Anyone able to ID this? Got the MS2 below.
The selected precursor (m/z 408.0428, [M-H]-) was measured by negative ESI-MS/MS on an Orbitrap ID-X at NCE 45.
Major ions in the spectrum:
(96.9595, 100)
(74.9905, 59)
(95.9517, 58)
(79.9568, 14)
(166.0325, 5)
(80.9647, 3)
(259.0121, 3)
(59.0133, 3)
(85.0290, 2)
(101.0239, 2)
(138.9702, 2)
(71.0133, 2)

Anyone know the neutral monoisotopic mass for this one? 409.0501. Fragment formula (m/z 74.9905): C2H3OS-. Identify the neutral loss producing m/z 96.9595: C14H17NO5S. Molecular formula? C14H19NO9S2. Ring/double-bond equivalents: 6. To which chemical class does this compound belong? Organic oxygen compounds > Organooxygen compounds. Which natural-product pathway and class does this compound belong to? Amino acids and Peptides; Amino acid glycosides. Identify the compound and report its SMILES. C1(O)C(CO)OC(SC(Cc2ccccc2)=NOS(=O)(=O)O)C(O)C1O. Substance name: Glucotropaeolin.
